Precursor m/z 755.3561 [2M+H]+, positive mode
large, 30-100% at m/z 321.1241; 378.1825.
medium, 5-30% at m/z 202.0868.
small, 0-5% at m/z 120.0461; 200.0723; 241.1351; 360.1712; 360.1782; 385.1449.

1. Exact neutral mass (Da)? 377.1739
2. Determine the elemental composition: C22H23N3O3
3. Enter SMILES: O=C(Nc1cccc(C(=O)NC2CC2)c1)c1cccc(CN2CCCC2=O)c1
4. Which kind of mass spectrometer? Bruker timsTOF Pro 2
5. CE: 40 eV
6. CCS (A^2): 267.6
